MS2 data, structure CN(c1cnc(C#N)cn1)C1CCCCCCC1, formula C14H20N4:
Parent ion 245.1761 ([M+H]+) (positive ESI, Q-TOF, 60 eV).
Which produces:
tall [above 30% of base peak] | 94.040 106.040 67.029
medium [5-30%] | 107.048 81.045 93.033 120.044 79.029
Collision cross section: 165.1
